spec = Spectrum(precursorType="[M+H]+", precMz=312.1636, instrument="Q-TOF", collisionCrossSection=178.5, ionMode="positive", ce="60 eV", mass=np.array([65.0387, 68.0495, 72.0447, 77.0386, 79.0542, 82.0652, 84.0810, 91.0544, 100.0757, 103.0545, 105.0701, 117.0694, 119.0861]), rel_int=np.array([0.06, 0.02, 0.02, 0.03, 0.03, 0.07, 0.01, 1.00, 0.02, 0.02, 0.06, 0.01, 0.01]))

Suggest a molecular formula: C16H25NO3S
SMILES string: CC(C)CCc1ccc(S(=O)(=O)N2CCC(O)CC2)cc1
